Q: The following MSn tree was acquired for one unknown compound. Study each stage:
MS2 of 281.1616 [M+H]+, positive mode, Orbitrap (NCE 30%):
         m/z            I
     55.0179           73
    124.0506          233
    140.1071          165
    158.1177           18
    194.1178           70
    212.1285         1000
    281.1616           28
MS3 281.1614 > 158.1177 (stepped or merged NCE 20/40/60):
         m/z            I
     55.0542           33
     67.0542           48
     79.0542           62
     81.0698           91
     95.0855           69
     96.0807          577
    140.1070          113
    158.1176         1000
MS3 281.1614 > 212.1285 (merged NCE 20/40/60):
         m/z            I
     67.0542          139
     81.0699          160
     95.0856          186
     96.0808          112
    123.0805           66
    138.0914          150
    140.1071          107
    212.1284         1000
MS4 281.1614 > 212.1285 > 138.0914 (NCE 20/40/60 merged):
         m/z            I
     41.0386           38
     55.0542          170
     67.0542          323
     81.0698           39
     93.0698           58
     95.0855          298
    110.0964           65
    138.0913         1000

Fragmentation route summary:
C13H21N4O3+ -(C5H5N3O)-> C8H16NO2+
C13H21N4O3+ -(C2H3N3)-> C11H18NO3+ -(C3H6O2)-> C8H12NO+
{"formula": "C13H20N4O3", "smiles": "C1CC(CCC(=O)O)CN(C(=O)CCn2cncn2)C1"}
